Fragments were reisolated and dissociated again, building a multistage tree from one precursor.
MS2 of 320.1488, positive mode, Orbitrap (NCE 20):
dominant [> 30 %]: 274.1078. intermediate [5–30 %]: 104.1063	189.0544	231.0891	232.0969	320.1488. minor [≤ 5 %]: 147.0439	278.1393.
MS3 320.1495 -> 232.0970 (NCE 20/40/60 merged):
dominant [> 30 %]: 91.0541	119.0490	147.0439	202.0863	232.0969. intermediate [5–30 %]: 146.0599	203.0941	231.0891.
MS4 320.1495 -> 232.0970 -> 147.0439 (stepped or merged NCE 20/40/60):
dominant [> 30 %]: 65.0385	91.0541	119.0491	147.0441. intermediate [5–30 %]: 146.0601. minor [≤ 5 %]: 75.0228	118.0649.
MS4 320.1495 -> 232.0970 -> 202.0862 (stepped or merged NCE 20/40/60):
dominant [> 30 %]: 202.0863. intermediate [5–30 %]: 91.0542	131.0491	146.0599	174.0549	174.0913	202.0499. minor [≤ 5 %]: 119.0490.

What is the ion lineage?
C17H22NO5+ -(C4H8O2)-> C13H14NO3+ -(C4H7NO)-> C9H7O2+
C17H22NO5+ -(C4H8O2)-> C13H14NO3+ -(CH2O)-> C12H12NO2+
{"adduct": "[M+H]+", "formula": "C17H21NO5", "smiles": "CCOCCCN1C(=O)C(O)=C(C(C)=O)C1c1ccc(O)cc1", "name": "4-acetyl-1-(3-ethoxypropyl)-3-hydroxy-5-(4-hydroxyphenyl)-1,5-dihydro-2H-pyrrol-2-one"}
